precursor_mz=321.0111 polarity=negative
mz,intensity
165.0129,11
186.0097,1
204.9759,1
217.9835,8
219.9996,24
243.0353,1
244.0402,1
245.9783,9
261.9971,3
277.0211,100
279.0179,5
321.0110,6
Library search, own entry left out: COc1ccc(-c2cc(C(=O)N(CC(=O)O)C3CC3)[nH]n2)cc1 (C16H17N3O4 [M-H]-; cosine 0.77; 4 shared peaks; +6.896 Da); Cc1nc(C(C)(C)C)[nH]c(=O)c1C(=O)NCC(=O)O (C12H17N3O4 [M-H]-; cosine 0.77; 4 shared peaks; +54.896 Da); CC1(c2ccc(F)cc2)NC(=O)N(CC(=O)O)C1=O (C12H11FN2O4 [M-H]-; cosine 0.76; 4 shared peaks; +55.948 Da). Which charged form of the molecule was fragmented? [M-H]-. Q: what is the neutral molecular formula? C14H11ClN2O3S. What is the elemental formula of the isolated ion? C14H10ClN2O3S-. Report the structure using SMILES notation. CNC(=O)c1cnc(C=Cc2ccc(C(=O)O)cc2Cl)s1. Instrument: Bruker timsTOF Pro 2. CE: 20 eV. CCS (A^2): 184.5.
